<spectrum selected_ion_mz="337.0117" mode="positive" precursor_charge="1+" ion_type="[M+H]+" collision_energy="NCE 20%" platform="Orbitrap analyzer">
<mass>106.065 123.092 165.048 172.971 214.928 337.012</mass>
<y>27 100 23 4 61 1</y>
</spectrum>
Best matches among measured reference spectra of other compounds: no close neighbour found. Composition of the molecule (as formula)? C13H13BrN4S. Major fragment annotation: 214.928 C6H4BrN2S+, 165.048 C8H9N2S+, 106.065 C7H8N+. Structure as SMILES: SC(=NCCc1ccccn1)Nc1ccc(Br)cn1.
